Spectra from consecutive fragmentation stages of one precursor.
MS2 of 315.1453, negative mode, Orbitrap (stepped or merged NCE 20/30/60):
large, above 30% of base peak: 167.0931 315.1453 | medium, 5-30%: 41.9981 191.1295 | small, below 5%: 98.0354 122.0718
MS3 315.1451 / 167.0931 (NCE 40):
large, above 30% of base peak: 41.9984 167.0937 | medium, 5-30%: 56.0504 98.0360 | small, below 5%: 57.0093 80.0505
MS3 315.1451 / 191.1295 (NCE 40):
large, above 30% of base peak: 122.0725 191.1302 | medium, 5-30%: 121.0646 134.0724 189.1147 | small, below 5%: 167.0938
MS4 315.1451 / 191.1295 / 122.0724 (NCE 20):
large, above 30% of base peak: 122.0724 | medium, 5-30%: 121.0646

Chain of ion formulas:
C16H19N4O3-, minus C9H8O2 gives C7H11N4O-
1. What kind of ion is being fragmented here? [M-H]-
2. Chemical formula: C16H20N4O3
3. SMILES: Cc1ccc(CC(=O)N2CCCC(c3n[nH]c(=O)[nH]3)C2)cc1O
